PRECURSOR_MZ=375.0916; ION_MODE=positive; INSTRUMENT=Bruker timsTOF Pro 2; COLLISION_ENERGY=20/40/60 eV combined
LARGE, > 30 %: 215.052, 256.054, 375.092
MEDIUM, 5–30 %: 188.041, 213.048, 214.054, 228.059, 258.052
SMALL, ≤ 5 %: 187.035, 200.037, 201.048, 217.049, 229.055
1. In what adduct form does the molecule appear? [M+H]+
2. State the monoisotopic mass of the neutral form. 374.0837
3. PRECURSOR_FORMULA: C20H15N4O2S+
4. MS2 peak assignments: 256.054 C13H10N3OS+; 228.059 C12H10N3S+; 201.048 C11H9N2S+
5. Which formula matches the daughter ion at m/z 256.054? C13H10N3OS+
6. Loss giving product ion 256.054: C7H5NO
7. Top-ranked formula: C20H14N4O2S
8. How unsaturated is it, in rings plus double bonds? 16
9. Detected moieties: amide, nitrile, benzene ring, imidazole, thiazole
10. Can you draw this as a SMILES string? N#Cc1ccc(OCC(=O)Nc2ccc(-c3cn4ccsc4n3)cc2)cc1
